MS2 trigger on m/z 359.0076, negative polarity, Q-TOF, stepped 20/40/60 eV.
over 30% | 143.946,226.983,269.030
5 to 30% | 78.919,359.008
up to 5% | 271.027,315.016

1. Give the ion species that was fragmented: [M-H]-
2. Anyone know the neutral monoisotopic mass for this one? 360.0143
3. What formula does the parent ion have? C13H16BrN2O3S-
4. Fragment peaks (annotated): 315.016 C12H16BrN2OS-; 269.030 C11H14BrN2O-; 226.983 C8H8BrN2O-; 143.946 C4H3BrN-; 78.919 Br-
5. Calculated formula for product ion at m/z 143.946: C4H3BrN-
6. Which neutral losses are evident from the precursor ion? CO2 (carbon dioxide) to 315.016
7. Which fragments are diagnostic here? 78.919 = bromide
8. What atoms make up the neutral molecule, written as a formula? C13H17BrN2O3S
9. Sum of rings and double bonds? 6
10. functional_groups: carboxylic acid; amide; thioether; aryl bromide
11. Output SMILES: CC(C)n1cc(Br)cc1C(=O)NC1(C(=O)O)CCSC1
12. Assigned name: 3-[4-bromo-1-(propan-2-yl)-1H-pyrrole-2-amido]thiolane-3-carboxylic acid
